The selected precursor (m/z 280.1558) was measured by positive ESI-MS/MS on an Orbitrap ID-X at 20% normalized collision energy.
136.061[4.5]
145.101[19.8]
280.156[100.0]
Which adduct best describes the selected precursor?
[M+H]+
Candidate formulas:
C16H17N5 (+0.5 ppm), C12H22FNO5 (+1.2 ppm), C13H26FNS2 (-2.0 ppm); 6 CHNOPSFCl formulas within 5 ppm
Which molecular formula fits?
C16H17N5
SMILES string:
c1ccc2c(c1)CCCC2CNc1ncnc2[nH]ncc12
